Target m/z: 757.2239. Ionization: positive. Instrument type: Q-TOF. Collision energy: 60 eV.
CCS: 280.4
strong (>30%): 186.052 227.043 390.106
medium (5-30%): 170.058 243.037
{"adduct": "[2M+Na]+", "formula": "C19H17N3O5", "smiles": "c1(-c2ccc(OCC)cc2)nonc1NC(=O)C1COc2ccccc2O1", "name": "N-[4-(4-ethoxyphenyl)-1,2,5-oxadiazol-3-yl]-2,3-dihydro-1,4-benzodioxine-2-carboxamide"}
